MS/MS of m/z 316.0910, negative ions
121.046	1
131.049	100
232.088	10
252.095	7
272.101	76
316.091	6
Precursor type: [M-H]-. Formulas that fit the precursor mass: C12H25Cl2NO2S (-0.1 ppm), C16H13F2N3O2 (+2.2 ppm), C10H24ClN3O2S2 (-5.0 ppm), C11H22ClFNO4P (+7.5 ppm), C10H18ClF2N3O4 (+9.1 ppm); 54 CHNOPSFCl formulas within 10 ppm. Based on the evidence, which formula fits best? C16H13F2N3O2. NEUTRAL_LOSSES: CO2 (carbon dioxide) to 272.101. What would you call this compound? 5-({[4-(difluoromethyl)phenyl]methyl}amino)-1H-indazole-3-carboxylic acid. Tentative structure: c1cc(CNc2ccc3[nH]nc(C(=O)O)c3c2)ccc1C(F)F. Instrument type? Bruker timsTOF Pro 2. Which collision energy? stepped 20/40/60 eV. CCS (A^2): 176.2.
